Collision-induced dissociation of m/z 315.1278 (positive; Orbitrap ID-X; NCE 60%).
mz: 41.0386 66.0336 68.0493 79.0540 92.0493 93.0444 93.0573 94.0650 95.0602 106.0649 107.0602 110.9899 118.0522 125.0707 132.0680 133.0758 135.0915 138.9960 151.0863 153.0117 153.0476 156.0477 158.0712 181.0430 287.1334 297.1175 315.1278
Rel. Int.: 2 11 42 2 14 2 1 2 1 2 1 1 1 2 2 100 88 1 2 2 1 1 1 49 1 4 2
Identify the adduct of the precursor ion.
[M+H]+
Determine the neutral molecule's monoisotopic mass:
314.1201
Assign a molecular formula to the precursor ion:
C16H19N4OS+
Annotated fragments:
297.1175 C16H17N4S+, 181.0430 C8H9N2OS+, 135.0915 C8H11N2+, 133.0758 C8H9N2+
Write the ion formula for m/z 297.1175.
C16H17N4S+
What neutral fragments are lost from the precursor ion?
H2O (water) to 297.1175
Molecular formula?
C16H18N4OS
Rings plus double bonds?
10
Q: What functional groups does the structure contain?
amide, thiazole, pyrimidine
Candidate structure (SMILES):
Cc1cc(C(=O)Nc2nc3c(s2)CCCC3)nc(C2CC2)n1
